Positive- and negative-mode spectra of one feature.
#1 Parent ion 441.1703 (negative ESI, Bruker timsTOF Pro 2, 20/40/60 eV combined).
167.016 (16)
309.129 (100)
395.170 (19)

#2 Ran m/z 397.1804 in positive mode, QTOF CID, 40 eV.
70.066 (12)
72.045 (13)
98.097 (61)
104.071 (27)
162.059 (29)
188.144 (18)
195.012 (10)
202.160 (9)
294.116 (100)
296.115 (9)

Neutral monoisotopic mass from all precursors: 396.1721 from 441.1703 as [M+HCOO]-, 396.1731 from 397.1804 as [M+H]+.
1. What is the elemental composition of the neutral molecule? C19H28N2O5S
2. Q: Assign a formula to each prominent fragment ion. from the [M+HCOO]- precursor, 309.129 C15H21N2O3S-; 167.016 C8H7O2S-
3. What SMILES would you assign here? COC(=O)CCNC(=O)CCc1ccc(S(=O)(=O)N2CCCCCC2)cc1
4. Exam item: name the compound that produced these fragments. methyl 3-{3-[4-(azepane-1-sulfonyl)phenyl]propanamido}propanoate
